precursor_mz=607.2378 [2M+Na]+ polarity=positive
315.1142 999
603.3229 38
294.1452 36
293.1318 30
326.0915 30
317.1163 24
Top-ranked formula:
C15H20N2O2S
Instrument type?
Bruker timsTOF Pro 2
Which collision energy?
20 eV
CCS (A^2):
230.2
